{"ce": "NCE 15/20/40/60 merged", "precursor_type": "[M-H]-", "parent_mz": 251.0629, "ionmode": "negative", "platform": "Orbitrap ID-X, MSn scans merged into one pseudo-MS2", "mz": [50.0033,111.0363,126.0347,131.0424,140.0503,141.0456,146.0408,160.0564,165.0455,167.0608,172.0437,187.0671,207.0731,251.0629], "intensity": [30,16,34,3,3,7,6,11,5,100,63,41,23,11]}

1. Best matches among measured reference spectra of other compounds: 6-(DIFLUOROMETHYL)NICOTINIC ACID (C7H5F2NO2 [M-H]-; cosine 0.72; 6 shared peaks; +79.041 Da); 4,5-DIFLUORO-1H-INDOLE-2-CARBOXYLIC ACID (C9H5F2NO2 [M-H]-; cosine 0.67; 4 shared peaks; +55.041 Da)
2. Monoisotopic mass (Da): 252.0710
3. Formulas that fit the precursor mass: C9H17ClN2O2S (+1.0 ppm), C15H9FN2O (+1.1 ppm), C12H10F2N2O2 (-3.4 ppm); 8 CHNOPSFCl formulas within 5 ppm
4. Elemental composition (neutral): C12H10F2N2O2
5. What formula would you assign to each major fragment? 207.0731 C11H9F2N2-; 187.0671 C11H8FN2-; 172.0437 C10H5FN2-; 167.0608 C11H7N2-; 111.0363 C5H4FN2-
6. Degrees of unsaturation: 8
7. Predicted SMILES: FC(F)c1c(C(=O)O)c(C)nn1-c1ccccc1
